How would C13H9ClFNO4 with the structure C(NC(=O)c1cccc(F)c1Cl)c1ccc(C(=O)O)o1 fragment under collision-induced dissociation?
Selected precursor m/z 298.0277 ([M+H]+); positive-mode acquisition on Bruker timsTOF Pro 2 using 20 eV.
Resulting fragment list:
abundant [>30%]	125.0236 [C6H5O3+] 156.9850 [C7H3ClFO+] 280.0169 [C13H8ClFNO3+]
low abundance [<5%]	79.0173 [C5H3O+] 97.0285 [C5H5O2+] 186.0110 [C11H5ClN+]
Collision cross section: 161.0
